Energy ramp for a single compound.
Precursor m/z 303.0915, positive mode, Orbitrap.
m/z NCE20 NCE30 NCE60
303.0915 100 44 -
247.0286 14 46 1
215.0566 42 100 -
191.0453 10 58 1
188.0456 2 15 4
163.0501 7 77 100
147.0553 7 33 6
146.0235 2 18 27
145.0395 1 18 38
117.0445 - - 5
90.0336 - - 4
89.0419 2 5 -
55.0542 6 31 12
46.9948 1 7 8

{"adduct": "[M+H]+", "fragments": "247.0286 C10H7N4O2S+; 215.0566 C10H7N4O2+; 55.0542 C4H7+", "formula": "C14H14N4O2S", "smiles": "CCCCSc1nc(=O)c2nc3ccccc3c(=O)n2[nH]1"}
